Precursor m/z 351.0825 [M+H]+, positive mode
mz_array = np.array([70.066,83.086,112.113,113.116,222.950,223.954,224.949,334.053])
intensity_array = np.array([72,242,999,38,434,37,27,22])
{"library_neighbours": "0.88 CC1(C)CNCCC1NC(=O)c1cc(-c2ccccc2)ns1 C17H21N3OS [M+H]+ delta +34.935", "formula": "C15H19BrN4O", "smiles": "CC1(C)CNCCC1NC(=O)c1n[nH]c2ccc(Br)cc12", "instrument": "Bruker timsTOF Pro 2", "collision_energy": "40 eV", "ccs": "179.1"}
